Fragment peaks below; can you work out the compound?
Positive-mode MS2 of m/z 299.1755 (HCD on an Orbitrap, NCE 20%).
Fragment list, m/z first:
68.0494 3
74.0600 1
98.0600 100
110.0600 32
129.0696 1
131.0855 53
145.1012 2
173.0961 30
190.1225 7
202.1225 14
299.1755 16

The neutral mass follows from [M+H]+ as 299.1755 - 1.0073 = 298.1682 Da.
Formula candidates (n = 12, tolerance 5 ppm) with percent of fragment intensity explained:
C9H24FN6O2P -0.1 ppm, 87%
C18H22N2O2 +0.3 ppm, 100%
C8H20F2N8O2 +1.7 ppm, 87%
C15H23FN2O3 -3.5 ppm, 81%
C18H22N2O2 (+0.3 ppm, RDBE 9) gives the best fit to the product ions.
The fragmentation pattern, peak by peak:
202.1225 C13H16NO+, loss of C5H7NO
190.1225 C12H16NO+, loss of C6H7NO
173.0961 C12H13O+, loss of C6H10N2O
131.0855 C10H11+, loss of C8H12N2O2
110.0600 C6H8NO+, loss of C12H15NO
98.0600 C5H8NO+, loss of C13H15NO
68.0494 C4H6N+, loss of C14H17NO2
Substructure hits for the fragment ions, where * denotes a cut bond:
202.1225 *CNC(=O)CC1CCCc2ccccc21
190.1225 *NC(=O)CC1CCCc2ccccc21
173.0961 *C(=O)CC1CCCc2ccccc21
131.0855 *C1CCCc2ccccc21
The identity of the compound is C1(CC(=O)NCc2c(C)noc2C)CCCc2ccccc21, formula C18H22N2O2.
